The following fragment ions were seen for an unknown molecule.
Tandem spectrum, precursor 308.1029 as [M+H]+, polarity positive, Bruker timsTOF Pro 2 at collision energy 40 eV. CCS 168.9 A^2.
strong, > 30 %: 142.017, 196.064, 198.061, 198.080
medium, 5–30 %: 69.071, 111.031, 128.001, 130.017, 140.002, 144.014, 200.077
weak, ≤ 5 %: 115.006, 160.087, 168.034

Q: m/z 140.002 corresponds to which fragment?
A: C5H3ClN3+
Q: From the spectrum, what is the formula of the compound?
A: C12H14ClN7O
Q: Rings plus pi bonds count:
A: 9
Q: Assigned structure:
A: O=C(Nc1nnc[nH]1)c1nc(N2CCCCC2)ncc1Cl
